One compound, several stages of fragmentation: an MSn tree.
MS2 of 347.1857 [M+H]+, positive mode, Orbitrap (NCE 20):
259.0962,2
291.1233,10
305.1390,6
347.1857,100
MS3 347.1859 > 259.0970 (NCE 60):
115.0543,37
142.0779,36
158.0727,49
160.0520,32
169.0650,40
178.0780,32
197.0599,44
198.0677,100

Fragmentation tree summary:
C20H27O5+ -(C5H12O)-> C15H15O4+
Q: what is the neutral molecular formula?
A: C20H26O5
Q: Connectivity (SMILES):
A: C=CC(C)(C)c1cc2cc(CC(O)C(C)(C)O)c(OC)cc2oc1=O
Q: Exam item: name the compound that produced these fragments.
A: Swietenocoumarin I
